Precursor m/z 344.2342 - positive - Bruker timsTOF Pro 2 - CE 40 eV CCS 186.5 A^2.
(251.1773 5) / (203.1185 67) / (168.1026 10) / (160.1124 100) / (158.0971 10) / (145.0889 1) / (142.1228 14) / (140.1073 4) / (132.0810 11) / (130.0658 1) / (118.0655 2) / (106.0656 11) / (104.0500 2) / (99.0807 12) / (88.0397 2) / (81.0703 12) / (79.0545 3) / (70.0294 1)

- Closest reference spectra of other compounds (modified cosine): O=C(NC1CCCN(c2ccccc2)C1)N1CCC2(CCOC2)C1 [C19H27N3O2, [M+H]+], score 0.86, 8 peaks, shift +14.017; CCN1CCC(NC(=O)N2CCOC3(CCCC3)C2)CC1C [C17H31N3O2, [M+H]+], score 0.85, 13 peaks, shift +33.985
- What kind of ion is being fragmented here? [M+H]+
- Which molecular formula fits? C20H29N3O2
- Tentative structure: N(C(=O)N1CCOC2(CCCC2)C1)C1CCN(c2ccccc2)CC1
- Which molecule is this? N-(1-phenylpiperidin-4-yl)-6-oxa-9-azaspiro[4.5]decane-9-carboxamide
